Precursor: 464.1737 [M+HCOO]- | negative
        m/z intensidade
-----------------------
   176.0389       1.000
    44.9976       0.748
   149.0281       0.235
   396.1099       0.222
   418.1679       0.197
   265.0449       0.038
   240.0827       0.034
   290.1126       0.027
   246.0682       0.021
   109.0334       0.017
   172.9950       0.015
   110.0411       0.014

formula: C23H22FN5O2
groups: amide; benzene ring; imidazole; pyrazole; aryl fluoride
smiles: O=C(NCCCn1ccnc1)c1nn(-c2ccc(F)cc2)cc1OCc1ccccc1
instrument: Orbitrap ID-X, MSn scans merged into one pseudo-MS2
collision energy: merged NCE 15/20/40/60
